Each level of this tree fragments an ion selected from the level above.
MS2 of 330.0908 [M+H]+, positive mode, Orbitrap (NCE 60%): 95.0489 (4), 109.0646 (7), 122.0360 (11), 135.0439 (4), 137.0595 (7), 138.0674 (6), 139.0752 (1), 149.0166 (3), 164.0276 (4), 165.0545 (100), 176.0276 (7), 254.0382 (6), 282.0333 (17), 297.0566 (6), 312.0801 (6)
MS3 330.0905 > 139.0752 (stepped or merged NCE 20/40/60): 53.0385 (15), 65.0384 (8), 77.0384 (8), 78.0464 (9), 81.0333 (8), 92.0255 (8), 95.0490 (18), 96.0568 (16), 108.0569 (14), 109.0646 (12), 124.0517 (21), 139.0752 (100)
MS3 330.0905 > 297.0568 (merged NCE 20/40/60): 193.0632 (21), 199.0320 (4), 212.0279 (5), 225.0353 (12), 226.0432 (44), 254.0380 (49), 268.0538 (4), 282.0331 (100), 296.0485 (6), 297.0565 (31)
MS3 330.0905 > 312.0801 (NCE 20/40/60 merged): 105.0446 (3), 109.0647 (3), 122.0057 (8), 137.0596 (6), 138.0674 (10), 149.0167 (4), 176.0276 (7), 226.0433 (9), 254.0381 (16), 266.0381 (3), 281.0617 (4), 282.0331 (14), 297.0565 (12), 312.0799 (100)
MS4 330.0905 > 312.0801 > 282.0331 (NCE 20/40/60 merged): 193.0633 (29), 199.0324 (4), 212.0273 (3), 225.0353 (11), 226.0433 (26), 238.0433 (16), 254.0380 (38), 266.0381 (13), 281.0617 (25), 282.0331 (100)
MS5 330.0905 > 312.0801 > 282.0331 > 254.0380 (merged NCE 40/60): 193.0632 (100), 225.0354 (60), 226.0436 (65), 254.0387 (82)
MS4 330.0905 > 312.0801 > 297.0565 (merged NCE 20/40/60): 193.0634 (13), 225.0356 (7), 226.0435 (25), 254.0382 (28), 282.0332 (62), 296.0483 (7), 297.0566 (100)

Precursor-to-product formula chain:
C16H16N3O3S+ -(C8H5N3OS)-> C8H11O2+
C16H16N3O3S+ -(CH5O)-> C15H11N3O2S+
C16H16N3O3S+ -(H2O)-> C16H14N3O2S+ -(C2H6)-> C14H8N3O2S+ -(CO)-> C13H8N3OS+
C16H16N3O3S+ -(H2O)-> C16H14N3O2S+ -(CH3)-> C15H11N3O2S+
formula: C16H15N3O3S
smiles: COc1ccc(C(=O)Nc2c(C)ccc3nsnc23)c(OC)c1
